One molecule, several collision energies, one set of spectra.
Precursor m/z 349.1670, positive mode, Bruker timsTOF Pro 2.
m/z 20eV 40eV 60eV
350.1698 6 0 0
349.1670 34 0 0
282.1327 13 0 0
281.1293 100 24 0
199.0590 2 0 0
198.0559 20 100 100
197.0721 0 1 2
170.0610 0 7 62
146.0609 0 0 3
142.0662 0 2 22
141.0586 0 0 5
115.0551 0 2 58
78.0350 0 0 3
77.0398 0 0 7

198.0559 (C12H8NO2+) becomes the base peak at high energy, while 281.1293 (C17H17N2O2+) holds that role at low energy.
- Which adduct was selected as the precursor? [M+H]+
- Can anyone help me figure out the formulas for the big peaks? 281.1293 C17H17N2O2+; 198.0559 C12H8NO2+; 170.0610 C11H8NO+; 142.0662 C10H8N+
- What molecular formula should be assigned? C20H20N4O2
- Can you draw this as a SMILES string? O=C(c1cccnc1Oc1ccccc1)N1CCCC1Cn1cccn1
- Name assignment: 2-phenoxy-3-{2-[(1H-pyrazol-1-yl)methyl]pyrrolidine-1-carbonyl}pyridine
